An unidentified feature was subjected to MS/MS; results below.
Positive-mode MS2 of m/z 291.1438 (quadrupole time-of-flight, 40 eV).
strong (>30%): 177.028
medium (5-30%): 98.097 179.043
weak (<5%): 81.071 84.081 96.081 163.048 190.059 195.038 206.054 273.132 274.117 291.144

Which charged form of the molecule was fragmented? [M+H]+. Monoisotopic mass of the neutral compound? 290.1354. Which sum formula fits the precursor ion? C12H18F3N4O+. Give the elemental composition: C12H17F3N4O. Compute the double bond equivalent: 5. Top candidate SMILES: O=C(NCC1CCCNC1)c1ccn(CC(F)(F)F)n1.
